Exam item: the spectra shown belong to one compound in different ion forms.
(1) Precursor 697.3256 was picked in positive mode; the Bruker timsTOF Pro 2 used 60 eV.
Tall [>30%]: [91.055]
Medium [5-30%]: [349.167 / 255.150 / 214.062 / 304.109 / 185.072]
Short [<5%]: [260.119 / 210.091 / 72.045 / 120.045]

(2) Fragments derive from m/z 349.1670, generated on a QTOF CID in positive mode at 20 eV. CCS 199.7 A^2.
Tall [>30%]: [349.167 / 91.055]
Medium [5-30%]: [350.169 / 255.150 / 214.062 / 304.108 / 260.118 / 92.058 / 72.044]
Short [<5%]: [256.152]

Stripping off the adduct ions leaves 348.1592 from 697.3256 as [2M+H]+, 348.1597 from 349.1670 as [M+H]+.
Anyone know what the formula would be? C20H20N4O2
Exercise: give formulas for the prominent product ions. from the [2M+H]+ precursor, 349.167 C20H21N4O2+; 304.109 C18H14N3O2+; 214.062 C11H8N3O2+; 185.072 C11H9N2O+; 91.055 C7H7+
Candidate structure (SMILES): CN(C)C(=O)c1ccc(NC(=O)c2cnn(Cc3ccccc3)c2)cc1
